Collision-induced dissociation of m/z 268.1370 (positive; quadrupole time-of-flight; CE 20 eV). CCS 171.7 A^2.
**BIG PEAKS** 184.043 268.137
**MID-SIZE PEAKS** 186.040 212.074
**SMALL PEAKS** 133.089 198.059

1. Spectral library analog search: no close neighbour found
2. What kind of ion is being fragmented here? [M+H-H2O]+
3. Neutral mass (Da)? 285.1399
4. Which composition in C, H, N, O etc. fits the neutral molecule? C14H23NO3S
5. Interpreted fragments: 212.074 C10H14NO2S+, 184.043 C8H10NO2S+, 133.089 C9H11N+
6. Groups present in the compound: sulfone, alcohol, aniline nitrogen, benzene ring
7. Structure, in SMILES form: CCC(C)C(C)(O)CNc1ccc(S(C)(=O)=O)cc1
